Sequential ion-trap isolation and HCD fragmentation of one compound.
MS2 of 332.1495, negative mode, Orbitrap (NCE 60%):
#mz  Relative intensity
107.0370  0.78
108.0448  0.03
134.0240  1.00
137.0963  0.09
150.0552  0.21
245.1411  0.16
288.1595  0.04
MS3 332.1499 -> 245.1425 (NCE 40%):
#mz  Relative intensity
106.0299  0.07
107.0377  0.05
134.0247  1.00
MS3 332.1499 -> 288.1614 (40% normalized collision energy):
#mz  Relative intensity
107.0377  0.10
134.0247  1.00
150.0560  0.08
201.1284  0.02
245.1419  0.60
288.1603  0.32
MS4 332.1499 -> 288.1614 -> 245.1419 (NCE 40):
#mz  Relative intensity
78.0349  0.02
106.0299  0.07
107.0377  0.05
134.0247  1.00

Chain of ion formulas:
C18H22NO5- -(C3H3O3)-> C15H19NO2-
C18H22NO5- -(CO2)-> C17H22NO3- -(C2H3O)-> C15H19NO2-
Adduct: [M-H]-
Formula: C18H23NO5
Smiles: c1cc(OC(C)=O)cc(C(=O)O)c1NC(=O)CCC1CCCCC1
